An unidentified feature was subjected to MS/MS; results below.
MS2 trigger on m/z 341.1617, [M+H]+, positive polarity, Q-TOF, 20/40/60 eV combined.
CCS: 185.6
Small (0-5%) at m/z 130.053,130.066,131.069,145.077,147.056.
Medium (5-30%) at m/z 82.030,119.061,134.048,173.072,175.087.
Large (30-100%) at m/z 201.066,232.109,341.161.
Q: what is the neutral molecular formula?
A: C18H20N4O3
Q: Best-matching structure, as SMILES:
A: CCc1nocc1CN(C)C(=O)c1ccc2[nH]c(=O)n(C3CC3)c2c1
